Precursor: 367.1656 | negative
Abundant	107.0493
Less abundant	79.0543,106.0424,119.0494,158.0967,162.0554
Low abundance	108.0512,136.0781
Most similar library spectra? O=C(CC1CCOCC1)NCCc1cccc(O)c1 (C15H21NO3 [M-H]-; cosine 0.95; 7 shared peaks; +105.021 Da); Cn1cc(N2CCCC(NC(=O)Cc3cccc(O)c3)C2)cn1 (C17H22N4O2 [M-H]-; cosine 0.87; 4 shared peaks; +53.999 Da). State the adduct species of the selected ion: [M-H]-. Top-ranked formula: C21H24N2O4. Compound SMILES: O=C(O)c1ccccc1C1CCN(C(=O)NCCc2cccc(O)c2)CC1. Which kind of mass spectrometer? Bruker timsTOF Pro 2. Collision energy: 60 eV. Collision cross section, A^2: 195.1.
